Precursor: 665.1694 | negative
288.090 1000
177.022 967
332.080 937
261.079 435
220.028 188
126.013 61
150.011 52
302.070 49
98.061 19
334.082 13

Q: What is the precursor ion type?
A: [2M-H]-
Q: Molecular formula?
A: C16H16ClN3O3
Q: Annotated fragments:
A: 332.080 C16H15ClN3O3-, 302.070 C15H13ClN3O2-, 220.028 C10H7ClN3O-, 177.022 C9H6ClN2-
Q: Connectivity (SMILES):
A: c1cc(-n2cc(C(=O)N3CCC(C)(C(=O)O)C3)cn2)ccc1Cl
Q: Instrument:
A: Bruker timsTOF Pro 2
Q: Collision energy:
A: 60 eV
Q: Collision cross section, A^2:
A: 249.9
